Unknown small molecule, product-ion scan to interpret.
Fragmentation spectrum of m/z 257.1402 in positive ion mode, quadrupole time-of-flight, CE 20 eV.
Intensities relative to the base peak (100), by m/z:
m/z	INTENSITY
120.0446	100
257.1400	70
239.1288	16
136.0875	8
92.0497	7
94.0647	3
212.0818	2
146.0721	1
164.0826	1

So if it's [M+H]+, the molecule itself is 257.1402 - 1.0073 = 256.1329 Da.
Only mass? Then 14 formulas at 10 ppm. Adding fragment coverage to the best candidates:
C14H16N4O +2.0 ppm, 100%
C11H17FN4O2 -2.5 ppm, 100%
C12H21N2O2P -4.5 ppm, 100%
Candidate C14H16N4O preferred (+2.0 ppm, RDBE 9); candidates such as C11H17FN4O2 achieve the same coverage only with more heteroatom kinds.
Major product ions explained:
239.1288 C14H15N4+, loss of water (H2O)
136.0875 C7H10N3+, loss of C7H7NO
120.0446 C7H6NO+, loss of C7H11N3
92.0497 C6H6N+, loss of C8H11N3O
Suggested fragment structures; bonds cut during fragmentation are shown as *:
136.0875 *Nc1cccnc1N(C)C
120.0446 *C(=O)c1ccc(C)nc1
92.0497 *c1ccc(C)nc1
Structure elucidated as Cc1ccc(C(=O)Nc2cccnc2N(C)C)cn1; its formula is C14H16N4O.
